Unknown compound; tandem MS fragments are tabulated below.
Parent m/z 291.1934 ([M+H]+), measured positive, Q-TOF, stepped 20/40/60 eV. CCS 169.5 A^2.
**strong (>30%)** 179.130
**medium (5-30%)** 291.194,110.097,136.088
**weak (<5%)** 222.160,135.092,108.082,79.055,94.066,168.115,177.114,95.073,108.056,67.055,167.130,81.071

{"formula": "C14H22N6O", "smiles": "c1ncn(CC2CCCN(Cc3noc(CCC)n3)C2)n1", "name": "1-[(5-propyl-1,2,4-oxadiazol-3-yl)methyl]-3-[(1H-1,2,4-triazol-1-yl)methyl]piperidine"}
